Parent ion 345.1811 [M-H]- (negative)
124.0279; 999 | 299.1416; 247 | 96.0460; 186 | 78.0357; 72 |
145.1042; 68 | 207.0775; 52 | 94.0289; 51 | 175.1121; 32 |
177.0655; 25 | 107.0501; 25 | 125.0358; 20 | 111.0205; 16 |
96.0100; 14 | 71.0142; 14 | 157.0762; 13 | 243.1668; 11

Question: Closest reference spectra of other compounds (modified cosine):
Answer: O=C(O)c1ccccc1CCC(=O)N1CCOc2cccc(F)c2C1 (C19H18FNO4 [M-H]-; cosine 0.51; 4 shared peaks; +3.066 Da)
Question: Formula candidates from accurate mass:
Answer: C14H27ClN6O2 (-0.1 ppm), C16H30ClF3O2 (-0.8 ppm), C10H25F3N8S (+2.5 ppm), C19H26N2O4 (-2.5 ppm), C17H23FN6O (-9.7 ppm); 39 CHNOPSFCl formulas within 10 ppm
Question: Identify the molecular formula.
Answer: C19H26N2O4
Question: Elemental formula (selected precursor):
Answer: C19H25N2O4-
Question: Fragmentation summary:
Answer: 299.1416 C17H19N2O3-, 124.0279 C5H4N2O2-, 96.0460 C5H6NO-
Question: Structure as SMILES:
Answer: Cc1ccccc1C1(CNC(=O)C2CCC(C(=O)O)N2)CCOCC1
Question: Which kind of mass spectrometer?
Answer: Bruker timsTOF Pro 2
Question: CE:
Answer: 60 eV
Question: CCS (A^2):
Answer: 180.4
